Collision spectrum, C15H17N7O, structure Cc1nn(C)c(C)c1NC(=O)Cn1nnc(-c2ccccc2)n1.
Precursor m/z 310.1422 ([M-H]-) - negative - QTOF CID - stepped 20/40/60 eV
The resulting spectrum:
above 30% of base peak: [102.0349 / 117.0454 / 145.0524 / 159.0691]
5-30%: [104.0506]
below 5%: [77.0425 / 118.0415]
Ion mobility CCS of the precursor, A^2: 181.7
